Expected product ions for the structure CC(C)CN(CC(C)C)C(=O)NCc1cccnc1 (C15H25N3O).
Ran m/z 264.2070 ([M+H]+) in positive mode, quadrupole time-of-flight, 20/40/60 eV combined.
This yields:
92.0504	3	C6H6N+
93.0584	32	C6H7N+
130.1597	8	C8H20N+
135.0563	100	C7H7N2O+
264.2075	44	C15H26N3O+
